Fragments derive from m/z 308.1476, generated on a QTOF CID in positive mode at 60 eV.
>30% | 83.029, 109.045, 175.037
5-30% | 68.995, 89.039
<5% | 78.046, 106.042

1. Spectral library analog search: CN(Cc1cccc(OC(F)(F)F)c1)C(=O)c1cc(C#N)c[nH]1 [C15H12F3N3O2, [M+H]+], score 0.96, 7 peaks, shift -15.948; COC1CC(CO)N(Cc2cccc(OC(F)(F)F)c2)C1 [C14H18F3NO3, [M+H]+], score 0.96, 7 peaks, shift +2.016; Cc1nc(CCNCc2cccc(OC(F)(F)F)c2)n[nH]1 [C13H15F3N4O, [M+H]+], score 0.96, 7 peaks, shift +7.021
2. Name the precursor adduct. [M+H]+
3. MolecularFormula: C14H20F3NO3
4. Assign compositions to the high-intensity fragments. 175.037 C8H6F3O+; 89.039 C7H5+; 68.995 CF3+
5. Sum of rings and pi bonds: 4
6. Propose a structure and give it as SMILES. c1(OC(F)(F)F)cccc(CN(CC(C)O)C(C)CO)c1
7. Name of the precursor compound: 2-[(2-hydroxypropyl)({[3-(trifluoromethoxy)phenyl]methyl})amino]propan-1-ol
